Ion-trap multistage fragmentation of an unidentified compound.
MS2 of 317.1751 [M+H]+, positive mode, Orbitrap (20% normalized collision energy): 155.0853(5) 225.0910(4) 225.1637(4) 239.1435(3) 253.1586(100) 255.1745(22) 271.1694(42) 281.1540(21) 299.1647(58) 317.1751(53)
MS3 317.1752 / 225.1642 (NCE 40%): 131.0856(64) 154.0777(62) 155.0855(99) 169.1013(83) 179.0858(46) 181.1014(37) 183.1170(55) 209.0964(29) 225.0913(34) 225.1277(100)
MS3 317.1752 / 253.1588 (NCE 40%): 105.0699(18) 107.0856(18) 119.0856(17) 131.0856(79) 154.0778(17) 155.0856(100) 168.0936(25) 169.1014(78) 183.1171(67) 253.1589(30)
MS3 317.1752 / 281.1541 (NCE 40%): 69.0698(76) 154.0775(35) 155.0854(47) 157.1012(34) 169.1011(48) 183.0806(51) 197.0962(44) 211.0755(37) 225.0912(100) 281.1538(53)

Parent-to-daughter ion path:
C19H25O4+, minus C2H4O4 gives C17H21+
C19H25O4+, minus CH4O3 gives C18H21O+
C19H25O4+, minus H4O2 gives C19H21O2+
What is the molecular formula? C19H24O4. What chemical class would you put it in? Organic acids and derivatives > Carboxylic acids and derivatives > Dicarboxylic acids and derivatives. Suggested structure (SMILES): C=CC1(C)C=C2C(=O)OC(=O)C3=C(CCCC3(C)C)C2(O)CC1.
